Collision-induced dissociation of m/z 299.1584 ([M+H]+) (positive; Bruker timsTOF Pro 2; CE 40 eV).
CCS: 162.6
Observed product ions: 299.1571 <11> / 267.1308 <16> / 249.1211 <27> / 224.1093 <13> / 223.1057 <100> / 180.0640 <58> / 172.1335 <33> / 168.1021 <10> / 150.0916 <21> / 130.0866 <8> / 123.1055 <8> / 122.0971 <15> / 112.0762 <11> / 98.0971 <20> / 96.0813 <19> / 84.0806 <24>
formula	C12H21F3N2O3
name	1-(2-hydroxy-3-methoxypropyl)-N-(2,2,2-trifluoroethyl)piperidine-3-carboxamide
smiles	COCC(O)CN1CCCC(C(=O)NCC(F)(F)F)C1
